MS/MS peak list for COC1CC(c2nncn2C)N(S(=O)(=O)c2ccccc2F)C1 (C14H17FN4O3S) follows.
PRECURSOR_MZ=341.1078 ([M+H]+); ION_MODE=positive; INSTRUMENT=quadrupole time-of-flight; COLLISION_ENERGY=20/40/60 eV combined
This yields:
peaks = [
    (258.0605,100,"C11H13FNO3S+"),
    (341.1083,100,"C14H18FN4O3S+"),
    (158.9918,62,"C6H4FO2S+"),
    (95.0302,56,"C6H4F+"),
    (226.0341,39,"C10H9FNO2S+"),
    (84.0567,12,"C3H6N3+"),
    (123.0364,10),
    (75.0242,7),
    (111.0250,6),
    (110.0722,4),
    (74.0165,3),
    (191.0182,2)
]
Collision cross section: 168.3
